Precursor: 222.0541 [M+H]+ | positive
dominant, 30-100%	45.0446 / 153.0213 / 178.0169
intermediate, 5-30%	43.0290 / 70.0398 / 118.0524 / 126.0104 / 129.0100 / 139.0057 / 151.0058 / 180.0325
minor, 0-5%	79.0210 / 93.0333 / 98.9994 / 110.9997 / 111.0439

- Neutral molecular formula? C9H8ClN5
- Exercise: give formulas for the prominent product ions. 126.0104 C6H5ClN+
- State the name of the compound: Chlorazanil
- Structure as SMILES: Nc1ncnc(Nc2ccc(Cl)cc2)n1
- Instrument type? Orbitrap ID-X
- Which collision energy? NCE 60
